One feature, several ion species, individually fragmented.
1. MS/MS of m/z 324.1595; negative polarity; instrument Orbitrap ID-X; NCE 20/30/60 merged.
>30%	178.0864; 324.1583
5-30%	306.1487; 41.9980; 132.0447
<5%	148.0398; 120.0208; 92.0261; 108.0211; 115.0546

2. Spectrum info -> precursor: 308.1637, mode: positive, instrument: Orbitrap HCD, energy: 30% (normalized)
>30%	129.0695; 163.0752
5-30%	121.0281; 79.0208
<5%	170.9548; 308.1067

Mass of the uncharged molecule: 325.1668 from 324.1595 as [M-H]-, 325.1670 from 308.1637 as [M+H-H2O]+.
Question: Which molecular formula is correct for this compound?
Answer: C20H23NO3
Question: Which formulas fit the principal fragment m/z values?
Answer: from the [M-H]- precursor, 306.1487 C20H20NO2-, 178.0864 C10H12NO2-, 148.0398 C8H6NO2-, 132.0447 C8H6NO-, 41.9980 CNO-
Question: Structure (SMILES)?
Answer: CC(C)Oc1ccc(C(=O)NCC2(O)Cc3ccccc3C2)cc1
